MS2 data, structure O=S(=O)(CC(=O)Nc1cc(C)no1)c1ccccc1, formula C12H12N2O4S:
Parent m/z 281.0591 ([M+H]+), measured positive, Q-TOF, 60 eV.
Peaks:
large at m/z 77.0390 [C6H5+].
medium at m/z 82.0288 [C4H4NO+] 99.0552 [C4H7N2O+].
small at m/z 98.0481 [C4H6N2O+] 81.0452 [C4H5N2+].
CCS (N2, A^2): 163.1
